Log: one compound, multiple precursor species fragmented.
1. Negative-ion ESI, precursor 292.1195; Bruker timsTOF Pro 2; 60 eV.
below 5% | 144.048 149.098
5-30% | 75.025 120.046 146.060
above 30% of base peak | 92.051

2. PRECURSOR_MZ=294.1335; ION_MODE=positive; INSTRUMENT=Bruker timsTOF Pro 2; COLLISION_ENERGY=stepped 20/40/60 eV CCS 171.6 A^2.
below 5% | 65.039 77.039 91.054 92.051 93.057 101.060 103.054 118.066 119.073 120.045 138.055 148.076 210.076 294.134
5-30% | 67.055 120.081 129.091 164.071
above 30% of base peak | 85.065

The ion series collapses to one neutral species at 293.1268 from 292.1195 as [M-H]-; 293.1262 from 294.1335 as [M+H]+.
1. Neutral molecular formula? C15H19NO5
2. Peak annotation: from the [M+H]+ precursor, 164.071 C9H10NO2+; 129.091 C7H13O2+; 120.081 C8H10N+; 85.065 C5H9O+; 67.055 C5H7+
3. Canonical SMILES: CC(OCC1CCCO1)C(=O)Nc1ccc(C(=O)O)cc1
4. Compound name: 4-{2-[(oxolan-2-yl)methoxy]propanamido}benzoic acid
